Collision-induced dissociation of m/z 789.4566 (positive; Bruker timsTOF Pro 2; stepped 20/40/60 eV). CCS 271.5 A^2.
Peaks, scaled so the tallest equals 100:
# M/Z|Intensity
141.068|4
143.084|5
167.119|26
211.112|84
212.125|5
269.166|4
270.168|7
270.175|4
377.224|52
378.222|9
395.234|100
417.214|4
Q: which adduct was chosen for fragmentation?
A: [2M+H]+
Q: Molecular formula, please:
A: C24H30N2O3
Q: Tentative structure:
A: COc1ccc(C(Cc2ccccc2)NC(=O)N2CCC(O)(C3CC3)CC2)cc1
